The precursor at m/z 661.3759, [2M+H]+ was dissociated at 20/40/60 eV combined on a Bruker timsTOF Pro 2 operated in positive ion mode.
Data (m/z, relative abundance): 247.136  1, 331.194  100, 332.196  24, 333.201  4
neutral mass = 330.1856
formula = C18H23FN4O
groups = amide, benzene ring, aryl fluoride
smiles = CCCCC(=O)Nc1cc(-c2nnc3n2CCCCC3)ccc1F
